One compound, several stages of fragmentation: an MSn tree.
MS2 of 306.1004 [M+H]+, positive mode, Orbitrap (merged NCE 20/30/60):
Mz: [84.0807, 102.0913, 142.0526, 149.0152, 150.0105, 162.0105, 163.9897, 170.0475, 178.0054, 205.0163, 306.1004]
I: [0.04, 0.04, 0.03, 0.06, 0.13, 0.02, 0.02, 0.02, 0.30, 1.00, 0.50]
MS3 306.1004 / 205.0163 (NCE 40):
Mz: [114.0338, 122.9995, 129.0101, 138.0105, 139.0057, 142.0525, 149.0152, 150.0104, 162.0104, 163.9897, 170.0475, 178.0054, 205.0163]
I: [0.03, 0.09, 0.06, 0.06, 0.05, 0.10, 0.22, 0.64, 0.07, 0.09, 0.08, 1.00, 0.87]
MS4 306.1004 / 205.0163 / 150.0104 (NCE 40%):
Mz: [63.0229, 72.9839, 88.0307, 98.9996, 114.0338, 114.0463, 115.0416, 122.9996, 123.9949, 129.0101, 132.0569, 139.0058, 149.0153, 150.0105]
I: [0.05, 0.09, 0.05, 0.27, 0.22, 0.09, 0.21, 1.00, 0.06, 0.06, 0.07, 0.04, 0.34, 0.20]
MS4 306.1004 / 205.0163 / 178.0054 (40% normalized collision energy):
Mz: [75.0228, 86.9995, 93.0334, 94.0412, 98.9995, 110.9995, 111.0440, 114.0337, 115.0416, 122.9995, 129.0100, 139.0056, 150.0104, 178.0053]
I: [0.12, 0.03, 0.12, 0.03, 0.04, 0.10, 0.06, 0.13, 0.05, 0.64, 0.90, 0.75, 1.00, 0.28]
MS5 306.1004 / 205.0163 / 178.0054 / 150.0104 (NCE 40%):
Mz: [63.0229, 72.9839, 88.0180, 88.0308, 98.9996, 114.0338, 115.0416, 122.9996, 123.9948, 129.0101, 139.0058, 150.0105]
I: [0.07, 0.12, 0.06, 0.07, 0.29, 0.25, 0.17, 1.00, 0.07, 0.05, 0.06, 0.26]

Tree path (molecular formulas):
C15H17ClN3O2+, minus C5H11NO gives C10H6ClN2O+, minus C2HNO gives C8H5ClN+
C15H17ClN3O2+, minus C5H11NO gives C10H6ClN2O+, minus CHN gives C9H5ClNO+, minus CO gives C8H5ClN+
Formula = C15H16ClN3O2
Smiles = CCC1(O)CN(C(=O)c2cn[nH]c2-c2ccccc2Cl)C1
